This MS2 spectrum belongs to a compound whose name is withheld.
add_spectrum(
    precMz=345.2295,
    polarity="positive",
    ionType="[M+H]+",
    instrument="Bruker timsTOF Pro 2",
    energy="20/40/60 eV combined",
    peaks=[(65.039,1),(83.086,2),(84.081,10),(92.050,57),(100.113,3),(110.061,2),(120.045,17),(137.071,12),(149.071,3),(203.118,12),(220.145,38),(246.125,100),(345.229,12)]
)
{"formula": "C19H28N4O2", "groups": "amide; urea; pyridine; piperidine", "smiles": "Cc1cccc(C(=O)N2CCC(NC(=O)NC3CCCCC3)CC2)n1"}
